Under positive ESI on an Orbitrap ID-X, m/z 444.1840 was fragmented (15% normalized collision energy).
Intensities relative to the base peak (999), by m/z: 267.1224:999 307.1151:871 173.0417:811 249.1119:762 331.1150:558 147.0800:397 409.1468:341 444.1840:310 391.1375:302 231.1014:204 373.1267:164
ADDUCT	[M+NH4]+
FORMULA	C24H26O5S
GROUPS	alcohol; benzene ring; thiophene
SMILES	Cc1ccc(C2OC(CO)C(O)C(O)C2O)cc1Cc1ccc(-c2ccccc2)s1
